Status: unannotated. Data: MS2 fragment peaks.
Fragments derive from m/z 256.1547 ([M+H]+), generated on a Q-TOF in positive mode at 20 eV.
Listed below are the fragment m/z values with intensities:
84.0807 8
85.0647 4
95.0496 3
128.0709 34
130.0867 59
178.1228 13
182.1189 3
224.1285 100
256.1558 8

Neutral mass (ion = [M+H]+): 256.1547 - 1.0073 = 255.1474 Da.
10 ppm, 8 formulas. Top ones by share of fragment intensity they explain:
C13H21NO4 +1.4 ppm, 100%
C11H23F2NOS +2.3 ppm, 50%
C8H22ClN5O2 +4.8 ppm, 50%
C7H22N5O3P +5.5 ppm, 83%
Highest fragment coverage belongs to C13H21NO4, which deviates by +1.4 ppm and has RDBE 4.
Top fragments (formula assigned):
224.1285 C12H18NO3+, loss of methanol (CH4O)
178.1228 C11H16NO+, loss of C2H6O3
130.0867 C6H12NO2+, loss of C7H10O2
128.0709 C6H10NO2+, loss of C7H12O2
95.0496 C6H7O+, loss of C7H15NO3
85.0647 C5H9O+, loss of C8H13NO3
84.0807 C5H10N+, loss of C8H12O4; tetrahydropyridinium (piperidine type)
Structural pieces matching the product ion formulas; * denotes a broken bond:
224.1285 *C1(CC(=O)N2CCCCC2C(=O)O)CCC1
178.1228 *C1CCCCN1C(=O)CC1(*)CCC1
130.0867 *N1CCCCC1C(=O)O
128.0709 *N1CCCCC1C(=O)O
Annotation: COC1(CC(=O)N2CCCCC2C(=O)O)CCC1, C13H21NO4
